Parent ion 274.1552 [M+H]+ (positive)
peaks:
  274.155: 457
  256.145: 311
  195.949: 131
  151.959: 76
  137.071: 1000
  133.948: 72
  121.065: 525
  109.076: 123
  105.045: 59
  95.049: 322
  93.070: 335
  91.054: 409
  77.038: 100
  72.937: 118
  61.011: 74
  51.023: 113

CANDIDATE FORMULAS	C15H19N3O2 (+0.7 ppm), C8H19N9S (-1.8 ppm), C10H22F3N3S (-2.7 ppm), C10H20ClN7 (+3.9 ppm); 7 CHNOPSFCl formulas within 5 ppm
FORMULA	C15H19N3O2
GROUPS	amide; alcohol; benzene ring; pyrazole
SMILES	CCc1nn(C)cc1C(=O)NCc1ccc(CO)cc1
INSTRUMENT	Orbitrap ID-X, MSn scans merged into one pseudo-MS2
COLLISION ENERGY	NCE 15/20/40/60 merged
